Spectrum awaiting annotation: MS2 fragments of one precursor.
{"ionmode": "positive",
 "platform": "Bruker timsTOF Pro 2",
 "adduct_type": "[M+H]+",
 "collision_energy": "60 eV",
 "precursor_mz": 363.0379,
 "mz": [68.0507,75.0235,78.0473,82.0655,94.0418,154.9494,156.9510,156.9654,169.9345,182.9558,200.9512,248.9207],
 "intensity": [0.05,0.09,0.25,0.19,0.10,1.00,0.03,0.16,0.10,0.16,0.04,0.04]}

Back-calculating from [M+H]+, 363.0379 - 1.0073 yields a neutral mass of 362.0306 Da.
Elemental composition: C13H19BrN2O3S, +1.8 ppm, RDBE 5.
Identify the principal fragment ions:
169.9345 C6H3BrO+, loss of C7H17N2O2S
156.9654 C6H6Br+, loss of C7H14N2O3S
154.9494 C6H4Br+, loss of C7H16N2O3S
82.0655 C5H8N+, loss of C8H12BrNO3S
78.0473 C6H6+, loss of C7H14BrN2O3S
75.0235 C6H3+, loss of C7H17BrN2O3S
68.0507 C4H6N+, loss of C9H14BrNO3S
Assign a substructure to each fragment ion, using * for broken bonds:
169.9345 *Oc1ccc(Br)cc1*
156.9654 *c1ccc(Br)cc1*
154.9494 *c1ccc(Br)cc1*
82.0655 *CC1CCN(*)C1
Spectrum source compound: CNCC1CCN(S(=O)(=O)c2cc(Br)ccc2OC)C1, C13H19BrN2O3S.
